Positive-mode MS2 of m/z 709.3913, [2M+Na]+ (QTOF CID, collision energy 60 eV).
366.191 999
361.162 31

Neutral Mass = 343.2008
Formula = C18H25N5O2
Precursor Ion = C36H50N10NaO4+
